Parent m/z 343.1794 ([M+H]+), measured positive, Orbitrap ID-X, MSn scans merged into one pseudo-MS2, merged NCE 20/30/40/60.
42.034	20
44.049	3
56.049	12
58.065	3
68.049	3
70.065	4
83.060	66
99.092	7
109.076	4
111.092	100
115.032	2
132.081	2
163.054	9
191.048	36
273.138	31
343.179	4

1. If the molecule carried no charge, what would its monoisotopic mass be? 342.1726
2. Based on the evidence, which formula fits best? C15H26N4O3S
3. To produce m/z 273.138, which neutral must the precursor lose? C4H6O
4. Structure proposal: O=S(=O)(c1cn(CC)c(C)n1)N1CCCN(C(=O)C(C)C)CC1
5. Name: 1-{4-[(1-ethyl-2-methyl-1H-imidazol-4-yl)sulfonyl]-1,4-diazepan-1-yl}-2-methylpropan-1-one
